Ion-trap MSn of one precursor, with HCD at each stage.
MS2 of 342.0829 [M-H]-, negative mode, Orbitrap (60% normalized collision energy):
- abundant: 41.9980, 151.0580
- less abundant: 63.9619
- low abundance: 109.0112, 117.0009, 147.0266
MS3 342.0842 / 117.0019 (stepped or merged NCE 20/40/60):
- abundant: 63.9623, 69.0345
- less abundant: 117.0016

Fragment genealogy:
C15H20NO4S2-, minus C11H15NO2S gives C4H5O2S-
FORMULA	C15H21NO4S2
SMILES	O1CCCC1CS(=O)(=O)NC(=O)c1cc2c(s1)CCC(C)C2
